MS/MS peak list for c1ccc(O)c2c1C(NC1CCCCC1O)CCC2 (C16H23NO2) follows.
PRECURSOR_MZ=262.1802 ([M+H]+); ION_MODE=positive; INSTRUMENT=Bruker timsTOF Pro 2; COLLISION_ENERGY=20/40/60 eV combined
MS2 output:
91.0553   11% <C7H7+>
98.0973   6% <C6H12N+>
107.0501   18% <C7H7O+>
116.1079   12% <C6H14NO+>
119.0866   8% <C9H11+>
131.0501   5% <C9H7O+>
132.0579   11% <C9H8O+>
147.0818   100% <C10H11O+>
CCS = 163.2
